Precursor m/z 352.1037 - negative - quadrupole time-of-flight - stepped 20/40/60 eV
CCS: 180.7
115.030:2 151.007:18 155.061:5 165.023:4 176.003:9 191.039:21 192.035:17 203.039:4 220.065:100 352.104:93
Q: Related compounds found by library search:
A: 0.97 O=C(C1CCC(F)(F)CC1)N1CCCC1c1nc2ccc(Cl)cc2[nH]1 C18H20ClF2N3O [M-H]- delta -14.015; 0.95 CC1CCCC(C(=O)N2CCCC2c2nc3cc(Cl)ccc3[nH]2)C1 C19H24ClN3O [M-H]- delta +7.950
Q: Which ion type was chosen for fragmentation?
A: [M-H]-
Q: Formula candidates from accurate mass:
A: C17H18ClF2N3O (+0.9 ppm), C13H20FNO9 (-3.5 ppm), C12H20F5NO3S (+7.3 ppm); 85 CHNOPSFCl formulas within 10 ppm
Q: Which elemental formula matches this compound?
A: C17H18ClF2N3O
Q: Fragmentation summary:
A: 220.065 C11H11ClN3-, 176.003 C8H3ClN3-, 151.007 C7H4ClN2-
Q: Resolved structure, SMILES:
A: O=C(C1CCC(F)(F)C1)N1CCCC1c1nc2cc(Cl)ccc2[nH]1
Q: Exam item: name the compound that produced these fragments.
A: 5-chloro-2-[1-(3,3-difluorocyclopentanecarbonyl)pyrrolidin-2-yl]-1H-1,3-benzodiazole
